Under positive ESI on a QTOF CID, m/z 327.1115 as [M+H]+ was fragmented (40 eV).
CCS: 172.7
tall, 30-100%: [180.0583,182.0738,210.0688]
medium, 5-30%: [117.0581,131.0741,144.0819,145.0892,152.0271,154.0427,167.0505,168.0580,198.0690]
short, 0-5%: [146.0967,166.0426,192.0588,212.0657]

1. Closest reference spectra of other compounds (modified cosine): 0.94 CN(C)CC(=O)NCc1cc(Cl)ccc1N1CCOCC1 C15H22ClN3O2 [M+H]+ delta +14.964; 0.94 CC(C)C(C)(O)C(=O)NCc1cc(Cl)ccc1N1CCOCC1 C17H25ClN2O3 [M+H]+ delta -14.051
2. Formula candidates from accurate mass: C8H19ClN8O2S (+0.6 ppm), C8H18F4N4O3S (+2.0 ppm), C13H18N4O4S (-2.0 ppm), C15H19ClN2O4 (+2.7 ppm), C11H20F5O3P (-8.6 ppm); 65 CHNOPSFCl formulas within 10 ppm
3. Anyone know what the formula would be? C15H19ClN2O4
4. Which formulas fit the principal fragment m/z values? 210.0688 C11H13ClNO+; 182.0738 C10H13ClN+; 180.0583 C10H11ClN+; 154.0427 C8H9ClN+; 152.0271 C8H7ClN+
5. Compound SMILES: CC(C(=O)O)C(=O)NCc1cc(Cl)ccc1N1CCOCC1
